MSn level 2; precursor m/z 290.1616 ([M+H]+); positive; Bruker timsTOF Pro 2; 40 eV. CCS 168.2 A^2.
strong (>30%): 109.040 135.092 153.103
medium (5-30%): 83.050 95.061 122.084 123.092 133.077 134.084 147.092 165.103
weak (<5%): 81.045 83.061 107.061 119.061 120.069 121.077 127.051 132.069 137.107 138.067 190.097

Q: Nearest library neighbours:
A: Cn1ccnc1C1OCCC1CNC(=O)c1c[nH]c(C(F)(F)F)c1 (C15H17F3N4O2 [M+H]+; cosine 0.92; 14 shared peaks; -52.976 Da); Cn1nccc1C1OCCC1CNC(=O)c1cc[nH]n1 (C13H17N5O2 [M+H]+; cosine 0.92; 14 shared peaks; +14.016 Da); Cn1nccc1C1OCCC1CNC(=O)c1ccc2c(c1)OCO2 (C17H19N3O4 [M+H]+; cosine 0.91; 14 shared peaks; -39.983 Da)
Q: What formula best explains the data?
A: C14H19N5O2
Q: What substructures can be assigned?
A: amide; imidazole
Q: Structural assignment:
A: C1(CNC(=O)c2c[nH]c(C)n2)CCOC1c1nccn1C
